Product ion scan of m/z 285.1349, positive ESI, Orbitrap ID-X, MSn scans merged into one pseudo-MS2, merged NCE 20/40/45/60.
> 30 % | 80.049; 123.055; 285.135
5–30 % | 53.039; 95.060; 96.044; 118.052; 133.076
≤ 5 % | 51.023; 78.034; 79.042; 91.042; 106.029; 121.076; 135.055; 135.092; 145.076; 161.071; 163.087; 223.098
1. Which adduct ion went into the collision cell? [M+H]+
2. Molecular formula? C15H16N4O2
3. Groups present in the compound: amide, pyridine, pyrimidine
4. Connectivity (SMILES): c1ccnc(C2(NC(=O)c3ccncc3)CCOCC2)n1
